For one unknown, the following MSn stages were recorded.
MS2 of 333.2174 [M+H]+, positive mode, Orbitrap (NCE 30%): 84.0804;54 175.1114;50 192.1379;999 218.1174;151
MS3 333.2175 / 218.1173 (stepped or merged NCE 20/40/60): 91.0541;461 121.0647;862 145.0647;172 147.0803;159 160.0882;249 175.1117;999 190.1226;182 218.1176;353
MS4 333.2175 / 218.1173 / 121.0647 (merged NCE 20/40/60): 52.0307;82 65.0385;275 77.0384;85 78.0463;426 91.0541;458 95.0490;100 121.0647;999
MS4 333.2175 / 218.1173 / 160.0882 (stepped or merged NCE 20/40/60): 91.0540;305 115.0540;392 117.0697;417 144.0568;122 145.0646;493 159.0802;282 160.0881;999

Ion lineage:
C19H29N2O3+, minus C6H13NO gives C13H16NO2+, minus C5H7NO gives C8H9O+
C19H29N2O3+, minus C6H13NO gives C13H16NO2+, minus C2H4NO gives C11H12O+
Give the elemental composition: C19H28N2O3. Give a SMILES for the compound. COc1cccc(C2CCN(C(=O)NC3CCC(O)CC3)CC2)c1.
